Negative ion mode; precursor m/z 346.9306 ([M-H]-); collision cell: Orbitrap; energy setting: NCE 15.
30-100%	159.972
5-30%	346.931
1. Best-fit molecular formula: C13H8Cl4N2O
2. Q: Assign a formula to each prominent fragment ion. 159.972 C6H4Cl2N-
3. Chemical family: Benzene and substituted derivatives / N-phenylureas
4. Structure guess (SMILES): O=C(Nc1cc(Cl)cc(Cl)c1)Nc1cc(Cl)cc(Cl)c1
5. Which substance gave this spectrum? 1,3-bis(3,5-dichlorophenyl)urea
